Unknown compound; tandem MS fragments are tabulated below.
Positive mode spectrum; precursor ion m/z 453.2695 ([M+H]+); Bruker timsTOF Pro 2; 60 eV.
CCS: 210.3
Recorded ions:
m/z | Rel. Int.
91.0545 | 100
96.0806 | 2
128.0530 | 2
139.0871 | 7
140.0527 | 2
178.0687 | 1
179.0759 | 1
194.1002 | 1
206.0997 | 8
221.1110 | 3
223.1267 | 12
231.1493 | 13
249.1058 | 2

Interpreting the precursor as [M+H]+ gives M = 453.2695 - 1.0073, i.e. 452.2622 Da.
Accurate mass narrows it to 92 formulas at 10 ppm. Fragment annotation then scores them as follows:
C23H37FN4O2S +0.2 ppm, 100%
C24H41N2O2PS -0.9 ppm, 100%
C26H36N4OS +2.7 ppm, 100%
Rather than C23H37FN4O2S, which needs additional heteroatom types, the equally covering C26H36N4OS is selected (+2.7 ppm, RDBE 11).
So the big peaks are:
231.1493 C14H19N2O+, loss of C12H18N2S
223.1267 C12H19N2S+, loss of C14H18N2O
206.0997 C12H16NS+, loss of C14H21N3O
139.0871 C7H11N2O+, loss of C19H26N2S
91.0545 C7H7+, loss of C19H30N4OS; benzyl/tropylium
The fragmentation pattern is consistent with CC(NC(=O)N1CCC(c2nc3c(s2)CCCC3)CC1)C1CCN(Cc2ccccc2)C1, formula C26H36N4OS.
